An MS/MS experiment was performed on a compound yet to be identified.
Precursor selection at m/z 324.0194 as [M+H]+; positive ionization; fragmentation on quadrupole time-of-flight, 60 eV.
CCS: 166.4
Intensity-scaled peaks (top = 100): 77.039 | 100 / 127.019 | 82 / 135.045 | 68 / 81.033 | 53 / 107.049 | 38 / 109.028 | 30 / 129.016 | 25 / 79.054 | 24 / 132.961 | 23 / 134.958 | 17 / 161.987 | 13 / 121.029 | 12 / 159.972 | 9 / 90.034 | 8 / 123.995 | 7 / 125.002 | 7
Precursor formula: C15H12Cl2NO3+. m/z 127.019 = C9H3O+. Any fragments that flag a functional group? 77.039 = phenyl. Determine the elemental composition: C15H11Cl2NO3. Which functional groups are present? amide, benzene ring, aryl chloride. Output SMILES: O=C(Nc1cccc(Cl)c1Cl)C1COc2ccccc2O1.
